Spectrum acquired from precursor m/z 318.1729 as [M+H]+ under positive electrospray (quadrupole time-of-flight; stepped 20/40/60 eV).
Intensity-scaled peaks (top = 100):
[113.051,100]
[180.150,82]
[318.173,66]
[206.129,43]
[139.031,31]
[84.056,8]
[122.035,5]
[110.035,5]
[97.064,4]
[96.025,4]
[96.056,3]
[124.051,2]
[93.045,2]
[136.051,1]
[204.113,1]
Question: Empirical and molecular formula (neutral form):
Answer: C16H20FN5O
Question: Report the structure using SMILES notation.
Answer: O=C(Nc1cc(CC2CCCCC2)n[nH]1)Nc1ccncc1F
